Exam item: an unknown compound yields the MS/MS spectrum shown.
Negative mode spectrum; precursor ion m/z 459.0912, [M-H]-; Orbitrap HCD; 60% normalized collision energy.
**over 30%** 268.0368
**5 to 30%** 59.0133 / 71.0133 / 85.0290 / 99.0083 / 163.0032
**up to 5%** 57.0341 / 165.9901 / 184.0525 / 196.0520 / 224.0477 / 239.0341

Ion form [M-H]-; neutral M computed as 459.0912 + 1.0073 = 460.0985.
Considering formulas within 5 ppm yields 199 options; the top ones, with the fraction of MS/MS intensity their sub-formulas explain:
C20H19F3O9 +0.8 ppm, 100%
C26H20O6S +0.9 ppm, 100%
C22H20O11 -4.5 ppm, 100%
Result: C22H20O11 (-4.5 ppm, RDBE 13). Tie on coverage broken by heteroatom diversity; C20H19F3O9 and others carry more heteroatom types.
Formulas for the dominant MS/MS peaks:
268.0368 C15H8O5-, loss of C7H11O6
239.0341 C14H7O4-, loss of C8H12O7
99.0083 C4H3O3-, loss of C18H16O8
85.0290 C4H5O2-, loss of C18H14O9
71.0133 C3H3O2-, loss of C19H16O9
59.0133 C2H3O2-, loss of C20H16O9; acetate or sugar cross-ring ion
57.0341 C3H5O-, loss of C19H14O10
Cleaved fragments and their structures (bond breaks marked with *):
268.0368 *Oc1cc(O)c2c(=O)cc(-c3ccccc3)oc2c1O*
Hit: Wogonoside, C22H20O11, C1(C(=O)O)OC(Oc2cc(O)c3c(=O)cc(-c4ccccc4)oc3c2OC)C(O)C(O)C1O
Some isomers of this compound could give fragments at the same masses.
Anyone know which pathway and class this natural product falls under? Shikimates and Phenylpropanoids / Flavonoids
Name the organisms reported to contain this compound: Scutellaria baicalensis, Scutellaria comosa, Scutellaria scandens, Scutellaria prostrata and 10 more
